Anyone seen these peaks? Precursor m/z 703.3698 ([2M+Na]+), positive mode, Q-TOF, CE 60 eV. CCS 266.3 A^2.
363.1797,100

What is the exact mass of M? 340.1899. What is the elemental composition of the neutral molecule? C19H24N4O2. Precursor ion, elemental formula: C38H48N8NaO4+. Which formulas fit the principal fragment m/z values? 363.1797 C19H24N4NaO2+.
